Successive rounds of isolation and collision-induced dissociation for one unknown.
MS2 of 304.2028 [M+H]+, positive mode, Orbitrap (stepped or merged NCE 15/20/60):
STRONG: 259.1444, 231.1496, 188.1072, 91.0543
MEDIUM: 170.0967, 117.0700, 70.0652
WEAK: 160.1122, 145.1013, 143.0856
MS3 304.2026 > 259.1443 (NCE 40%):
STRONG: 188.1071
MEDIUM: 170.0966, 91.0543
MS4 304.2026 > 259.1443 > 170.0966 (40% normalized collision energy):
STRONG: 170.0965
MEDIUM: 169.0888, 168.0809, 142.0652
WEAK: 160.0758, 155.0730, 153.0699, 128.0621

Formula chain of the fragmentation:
C17H26N3O2+ -(C2H7N)-> C15H19N2O2+ -(C3H7NO2)-> C12H12N+
{"formula": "C17H25N3O2", "smiles": "CC(NC(=O)N1CCCC1Cc1ccccc1)C(=O)N(C)C"}
